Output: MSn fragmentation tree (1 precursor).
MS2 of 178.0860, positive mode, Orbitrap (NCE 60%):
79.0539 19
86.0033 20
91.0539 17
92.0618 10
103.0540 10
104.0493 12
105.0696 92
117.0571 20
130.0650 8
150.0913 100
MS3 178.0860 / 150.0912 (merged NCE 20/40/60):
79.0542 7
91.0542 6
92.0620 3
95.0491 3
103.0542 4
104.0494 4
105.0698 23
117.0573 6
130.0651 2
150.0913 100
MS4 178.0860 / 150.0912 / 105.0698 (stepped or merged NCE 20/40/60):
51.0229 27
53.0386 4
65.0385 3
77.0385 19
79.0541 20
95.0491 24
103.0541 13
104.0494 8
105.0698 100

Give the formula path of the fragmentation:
C10H12NO2+, minus CO gives C9H12NO+, minus CH3NO gives C8H9+
- Fragmented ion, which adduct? [M+H]+
- Give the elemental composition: C10H11NO2
- Connectivity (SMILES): O=C(O)c1cc2c(cn1)CCCC2
- Exam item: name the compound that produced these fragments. 5,6,7,8-tetrahydroisoquinoline-3-carboxylic acid
